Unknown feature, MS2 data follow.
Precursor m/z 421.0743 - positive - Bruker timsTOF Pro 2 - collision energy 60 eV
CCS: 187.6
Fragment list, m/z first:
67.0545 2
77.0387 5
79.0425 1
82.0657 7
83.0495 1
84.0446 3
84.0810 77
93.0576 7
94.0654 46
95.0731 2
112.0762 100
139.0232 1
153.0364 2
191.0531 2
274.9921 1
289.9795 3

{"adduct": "[M+H]+", "formula": "C17H20BrF3N2O2", "smiles": "CC(C)C(=O)N1CCC(C(=O)Nc2ccc(Br)cc2C(F)(F)F)CC1"}
